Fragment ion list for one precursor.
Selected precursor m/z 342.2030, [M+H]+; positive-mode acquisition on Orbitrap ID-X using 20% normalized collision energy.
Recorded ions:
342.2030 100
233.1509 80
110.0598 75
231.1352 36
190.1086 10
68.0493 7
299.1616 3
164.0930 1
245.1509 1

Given [M+H]+, one obtains M = 342.2030 - 1.0073 = 341.1957 Da.
16 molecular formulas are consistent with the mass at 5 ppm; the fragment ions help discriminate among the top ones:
C16H27N3O5 +1.9 ppm, 40%
C17H23N7O -2.0 ppm, 100%
C19H26F3NO -2.7 ppm, 95%
C10H28N7O4P +4.9 ppm, 58%
C19H26F3NO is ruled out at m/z 190.1086, a fragment that C17H23N7O explains as C9H12N5+.
Assigned: C17H23N7O; ppm error -2.0; rings + double bonds 10.
Observed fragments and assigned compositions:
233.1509 C11H17N6+, loss of C6H7NO
231.1352 C11H15N6+, loss of C6H9NO
190.1086 C9H12N5+, loss of C8H12N2O
110.0598 C6H8NO+, loss of C11H16N6
68.0493 C4H6N+, loss of C13H18N6O
Fragments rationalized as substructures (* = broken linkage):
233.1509 *N1CCN(c2ncnc3c2ncn3CC)CC1
231.1352 *N1CCN(c2ncnc3c2ncn3CC)CC1
110.0598 *Cc1c(C)noc1C
Formula C17H23N7O - structure CCn1cnc2c(N3CCN(Cc4c(C)noc4C)CC3)ncnc21.
Heads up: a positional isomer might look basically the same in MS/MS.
